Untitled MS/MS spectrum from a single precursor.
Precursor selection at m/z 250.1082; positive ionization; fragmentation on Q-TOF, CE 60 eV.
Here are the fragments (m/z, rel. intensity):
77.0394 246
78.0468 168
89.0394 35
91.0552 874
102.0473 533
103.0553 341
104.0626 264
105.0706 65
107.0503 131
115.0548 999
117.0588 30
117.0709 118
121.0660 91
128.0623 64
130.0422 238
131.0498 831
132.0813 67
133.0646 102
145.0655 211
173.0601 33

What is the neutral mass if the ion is [M+H]+? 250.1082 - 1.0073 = 249.1009 Da.
Candidates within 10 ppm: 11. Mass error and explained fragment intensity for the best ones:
C13H15NO4 +3.3 ppm, 100%
C11H12FN5O -6.7 ppm, 100%
C7H16N5O3P +7.4 ppm, 99%
C13H16ClN3 -9.4 ppm, 99%
No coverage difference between C13H15NO4 and C11H12FN5O was observed; formula = C13H15NO4 (+3.3 ppm, RDBE 7).
Main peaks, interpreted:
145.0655 C10H9O+, loss of C3H7NO3
131.0498 C9H7O+, loss of C4H9NO3
130.0422 C9H6O+, loss of C4H10NO3
115.0548 C9H7+, loss of C4H9NO4
104.0626 C8H8+, loss of C5H8NO4
103.0553 C8H7+, loss of C5H9NO4
102.0473 C8H6+, loss of C5H10NO4
91.0552 C7H7+, loss of C6H9NO4; benzyl/tropylium
77.0394 C6H5+, loss of C7H11NO4; phenyl
Substructure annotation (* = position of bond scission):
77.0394 *c1ccc(*)cc1
We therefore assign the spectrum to COc1ccc(C2C(C(=O)O)CC(=O)N2C)cc1, a compound of formula C13H15NO4.
